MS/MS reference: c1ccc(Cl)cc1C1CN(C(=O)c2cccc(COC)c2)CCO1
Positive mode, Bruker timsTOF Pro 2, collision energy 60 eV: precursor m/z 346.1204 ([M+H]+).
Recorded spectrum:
89.0398 999 C7H5+
91.0556 157 C7H7+
121.0659 141 C8H9O+
149.0613 129 C9H9O2+
119.0502 57 C8H7O+
77.0397 54 C6H5+
191.0864 46
Ion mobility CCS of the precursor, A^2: 184.7
